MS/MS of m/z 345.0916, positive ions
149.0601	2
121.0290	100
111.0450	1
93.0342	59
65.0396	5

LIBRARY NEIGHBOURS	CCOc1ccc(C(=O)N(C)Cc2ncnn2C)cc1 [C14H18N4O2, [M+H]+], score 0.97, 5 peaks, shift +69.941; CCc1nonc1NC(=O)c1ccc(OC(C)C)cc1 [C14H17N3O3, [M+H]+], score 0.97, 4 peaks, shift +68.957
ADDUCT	[M+H]+
NEUTRAL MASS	344.0831
FORMULA	C17H16N2O4S
FRAGMENTS	93.0342 C6H5O+, 65.0396 C5H5+
RDBE	11
NAME	5-(4-ethoxyphenyl)-3-(4-methanesulfonylphenyl)-1,2,4-oxadiazole
SMILES	CCOc1ccc(-c2nc(-c3ccc(S(C)(=O)=O)cc3)no2)cc1
INSTRUMENT	Bruker timsTOF Pro 2
COLLISION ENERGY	60 eV
CCS	189.8
